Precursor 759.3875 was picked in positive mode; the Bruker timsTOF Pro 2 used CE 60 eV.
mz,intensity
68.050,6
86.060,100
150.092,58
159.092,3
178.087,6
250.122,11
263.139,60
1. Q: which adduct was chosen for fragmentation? [2M+H]+
2. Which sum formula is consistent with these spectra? C22H25N3O3
3. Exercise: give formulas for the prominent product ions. 263.139 C14H19N2O3+; 150.092 C9H12NO+; 86.060 C4H8NO+
4. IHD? 12
5. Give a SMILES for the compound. COc1ccc(C(CNC(=O)C2CC(O)CN2)c2c[nH]c3ccccc23)cc1
6. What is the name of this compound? 4-hydroxy-N-[2-(1H-indol-3-yl)-2-(4-methoxyphenyl)ethyl]pyrrolidine-2-carboxamide
